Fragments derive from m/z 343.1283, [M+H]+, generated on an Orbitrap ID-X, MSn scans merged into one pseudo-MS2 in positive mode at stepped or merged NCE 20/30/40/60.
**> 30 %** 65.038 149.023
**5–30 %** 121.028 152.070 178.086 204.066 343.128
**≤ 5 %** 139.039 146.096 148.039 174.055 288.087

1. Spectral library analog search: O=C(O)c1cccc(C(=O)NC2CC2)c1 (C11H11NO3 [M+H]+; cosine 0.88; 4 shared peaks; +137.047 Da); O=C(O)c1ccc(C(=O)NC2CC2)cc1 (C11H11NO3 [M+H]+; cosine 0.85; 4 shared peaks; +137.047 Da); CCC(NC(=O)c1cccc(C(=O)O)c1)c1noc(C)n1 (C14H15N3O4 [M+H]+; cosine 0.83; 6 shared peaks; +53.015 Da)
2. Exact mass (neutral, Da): 342.1216
3. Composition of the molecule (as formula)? C18H18N2O5
4. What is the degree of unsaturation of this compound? 11
5. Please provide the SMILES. Cc1cc(OC2CN(C(=O)c3ccc4c(c3)OCO4)C2)cc(=O)n1C
